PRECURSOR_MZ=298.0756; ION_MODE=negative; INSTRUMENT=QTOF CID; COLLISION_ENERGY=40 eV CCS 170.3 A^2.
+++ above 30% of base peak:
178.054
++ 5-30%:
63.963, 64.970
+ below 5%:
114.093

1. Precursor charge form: [M-H]-
2. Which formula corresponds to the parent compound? C13H17NO5S
3. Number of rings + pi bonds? 6
4. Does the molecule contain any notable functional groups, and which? carboxylic acid; sulfonamide; benzene ring; morpholine
5. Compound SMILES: CCC1CN(S(=O)(=O)c2cccc(C(=O)O)c2)CCO1
